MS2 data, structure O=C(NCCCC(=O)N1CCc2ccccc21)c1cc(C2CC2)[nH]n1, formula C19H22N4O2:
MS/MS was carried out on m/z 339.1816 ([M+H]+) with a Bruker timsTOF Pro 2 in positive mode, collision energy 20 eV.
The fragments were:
BEGIN PEAKS
135.056, Intensität 64
188.108, Intensität 25
220.109, Intensität 100
339.183, Intensität 24
END PEAKS
